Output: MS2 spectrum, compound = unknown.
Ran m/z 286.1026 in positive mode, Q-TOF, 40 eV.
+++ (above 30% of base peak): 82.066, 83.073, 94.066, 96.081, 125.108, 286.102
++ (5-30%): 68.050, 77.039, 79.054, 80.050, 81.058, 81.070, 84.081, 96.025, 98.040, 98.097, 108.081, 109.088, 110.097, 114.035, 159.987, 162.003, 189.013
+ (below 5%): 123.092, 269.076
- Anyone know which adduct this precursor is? [M+H]+
- Monoisotopic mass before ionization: 285.0947
- Which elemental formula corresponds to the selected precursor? C12H17FN3O2S+
- Which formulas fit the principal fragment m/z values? 189.013 C6H6FN2O2S+, 125.108 C7H13N2+, 96.081 C6H10N+, 96.025 C5H3FN+, 94.066 C6H8N+, 83.073 C5H9N+, 82.066 C5H8N+, 80.050 C5H6N+
- Give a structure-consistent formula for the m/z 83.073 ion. C5H9N+
- Fragment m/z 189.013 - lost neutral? C6H11N
- What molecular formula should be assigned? C12H16FN3O2S
- IHD? 6
- Substructures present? secondary amine; sulfonamide; pyridine; piperidine; pyrrolidine; aryl fluoride
- Translate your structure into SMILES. O=S(=O)(c1cncc(F)c1)N1CCC2CNCC2C1
